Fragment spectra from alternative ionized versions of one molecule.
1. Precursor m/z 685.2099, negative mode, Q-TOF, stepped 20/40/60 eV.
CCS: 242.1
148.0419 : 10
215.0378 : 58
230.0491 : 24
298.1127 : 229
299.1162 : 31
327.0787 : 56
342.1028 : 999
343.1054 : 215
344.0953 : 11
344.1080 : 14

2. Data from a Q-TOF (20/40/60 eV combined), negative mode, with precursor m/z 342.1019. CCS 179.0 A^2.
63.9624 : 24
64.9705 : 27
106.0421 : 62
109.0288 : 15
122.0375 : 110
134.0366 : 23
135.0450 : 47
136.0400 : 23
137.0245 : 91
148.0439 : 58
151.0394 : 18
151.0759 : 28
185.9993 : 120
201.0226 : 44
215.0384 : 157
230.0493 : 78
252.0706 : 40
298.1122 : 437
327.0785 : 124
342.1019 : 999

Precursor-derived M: 343.1086 from 685.2099 as [2M-H]-, 343.1092 from 342.1019 as [M-H]-.
Elemental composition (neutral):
C15H21NO6S
Fragment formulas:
from the [M-H]- precursor, 327.0785 C14H17NO6S-, 298.1122 C14H20NO4S-, 230.0493 C9H12NO4S-, 215.0384 C9H11O4S-, 106.0421 C7H6O-
Write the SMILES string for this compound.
COc1cc(S(=O)(=O)N2CCC(C(=O)O)CC2)c(OC)cc1C
